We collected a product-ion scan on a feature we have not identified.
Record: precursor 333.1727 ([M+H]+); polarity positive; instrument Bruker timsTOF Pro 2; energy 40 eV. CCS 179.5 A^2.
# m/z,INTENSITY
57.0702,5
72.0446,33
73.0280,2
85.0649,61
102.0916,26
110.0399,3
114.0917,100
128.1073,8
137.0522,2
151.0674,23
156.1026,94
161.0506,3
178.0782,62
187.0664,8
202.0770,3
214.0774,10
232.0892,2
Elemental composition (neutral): C17H21FN4O2
Elucidated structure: CC(C)(C)C(=O)NCCC(=O)Nc1cc(F)ccc1-n1cccn1
Exam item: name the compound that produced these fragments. N-(2-{[5-fluoro-2-(1H-pyrazol-1-yl)phenyl]carbamoyl}ethyl)-2,2-dimethylpropanamide
